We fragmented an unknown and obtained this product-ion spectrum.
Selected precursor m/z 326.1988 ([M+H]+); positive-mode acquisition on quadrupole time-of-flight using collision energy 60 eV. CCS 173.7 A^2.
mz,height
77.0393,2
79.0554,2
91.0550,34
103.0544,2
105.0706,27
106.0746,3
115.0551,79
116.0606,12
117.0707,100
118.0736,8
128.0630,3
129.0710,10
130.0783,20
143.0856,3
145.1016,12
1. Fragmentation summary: 145.1016 C11H13+, 130.0783 C10H10+, 129.0710 C10H9+, 117.0707 C9H9+, 115.0551 C9H7+, 105.0706 C8H9+, 91.0550 C7H7+
2. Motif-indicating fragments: 77.0393 = phenyl
3. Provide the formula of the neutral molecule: C18H23N5O
4. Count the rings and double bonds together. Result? 10
5. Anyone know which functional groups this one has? amide, benzene ring, piperidine
6. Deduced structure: Cc1ccccc1C1(C(=O)N2CCCC(c3nnn[nH]3)C2)CCC1
